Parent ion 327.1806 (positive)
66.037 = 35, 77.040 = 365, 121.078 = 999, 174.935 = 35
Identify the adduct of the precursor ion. [M+NH4]+. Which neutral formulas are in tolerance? C18H19N3O2 (-3.1 ppm), C10H21ClFN7O (-4.0 ppm), C12H24ClN3O4 (+4.0 ppm), C13H22F3N3S (-6.1 ppm), C15H20FN3O3 (-6.8 ppm); 25 CHNOPSFCl formulas within 10 ppm. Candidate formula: C18H19N3O2. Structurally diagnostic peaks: 77.040 = phenyl. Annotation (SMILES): NC(=O)C1c2ccccc2CCN1C(=O)c1cc[nH]c1C1CC1. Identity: 2-(2-cyclopropyl-1H-pyrrole-3-carbonyl)-1,2,3,4-tetrahydroisoquinoline-1-carboxamide. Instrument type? Bruker timsTOF Pro 2. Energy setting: 40 eV.
